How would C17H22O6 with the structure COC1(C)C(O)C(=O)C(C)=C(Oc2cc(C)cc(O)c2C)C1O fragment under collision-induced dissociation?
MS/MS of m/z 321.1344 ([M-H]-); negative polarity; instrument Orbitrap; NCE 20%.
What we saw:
321.1323 100 C17H21O6-
137.0604 16 C8H9O2-
151.0395 4 C8H7O3-
153.0555 4 C8H9O3-
123.0452 3 C7H7O2-
107.0503 3 C7H7O-
